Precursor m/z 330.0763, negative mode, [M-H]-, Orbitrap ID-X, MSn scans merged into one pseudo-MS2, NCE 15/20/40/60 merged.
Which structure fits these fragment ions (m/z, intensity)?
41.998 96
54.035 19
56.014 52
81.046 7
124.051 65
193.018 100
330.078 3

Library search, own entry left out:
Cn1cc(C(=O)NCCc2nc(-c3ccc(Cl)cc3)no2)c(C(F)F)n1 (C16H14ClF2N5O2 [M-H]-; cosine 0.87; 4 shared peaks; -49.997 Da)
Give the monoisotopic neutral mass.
331.0836
Formula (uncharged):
C15H14ClN5O2
Anything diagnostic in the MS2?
41.998 = cyanate
Which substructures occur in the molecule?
amide, benzene ring, pyrazole, aryl chloride
Suggested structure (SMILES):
Cn1nccc1C(=O)NCCc1nc(-c2cccc(Cl)c2)no1
